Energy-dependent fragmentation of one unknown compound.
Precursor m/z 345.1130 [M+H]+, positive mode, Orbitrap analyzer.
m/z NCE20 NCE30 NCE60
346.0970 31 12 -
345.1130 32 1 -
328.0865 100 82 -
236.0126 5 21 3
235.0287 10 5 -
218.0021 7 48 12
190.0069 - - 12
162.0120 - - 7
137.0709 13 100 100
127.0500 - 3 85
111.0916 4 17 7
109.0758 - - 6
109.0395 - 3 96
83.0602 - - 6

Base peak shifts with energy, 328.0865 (C15H14N5O2S+) first, then 137.0709 (C7H9N2O+) at the top of the ramp.
1. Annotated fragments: 328.0865 C15H14N5O2S+, 218.0021 C9H4N3O2S+, 190.0069 C8H4N3OS+, 137.0709 C7H9N2O+, 111.0916 C6H11N2+, 109.0395 C5H5N2O+
2. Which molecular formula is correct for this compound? C15H16N6O2S
3. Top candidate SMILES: CCn1nc(C)cc1C(=O)Nc1nc(-c2c[nH]c(C(N)=O)c2)cs1
4. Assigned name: N-[4-(5-carbamoyl-1H-pyrrol-3-yl)-1,3-thiazol-2-yl]-1-ethyl-3-methyl-1H-pyrazole-5-carboxamide
